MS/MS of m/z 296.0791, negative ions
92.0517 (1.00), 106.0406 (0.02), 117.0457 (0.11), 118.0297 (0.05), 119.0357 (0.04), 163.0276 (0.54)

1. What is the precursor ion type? [M-H]-
2. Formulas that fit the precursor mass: C14H11N5O3 (+0.6 ppm), C11H12FN5O4 (-3.2 ppm), C13H15NO7 (+5.1 ppm), C8H15F4NO6 (+9.5 ppm); 36 CHNOPSFCl formulas within 10 ppm
3. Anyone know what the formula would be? C14H11N5O3
4. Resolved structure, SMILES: O=C(Cn1c(-c2cnccn2)noc1=O)Nc1ccccc1
5. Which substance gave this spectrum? 2-[5-oxo-3-(pyrazin-2-yl)-4,5-dihydro-1,2,4-oxadiazol-4-yl]-N-phenylacetamide
6. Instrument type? Bruker timsTOF Pro 2
7. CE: 60 eV
8. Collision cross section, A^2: 161.0
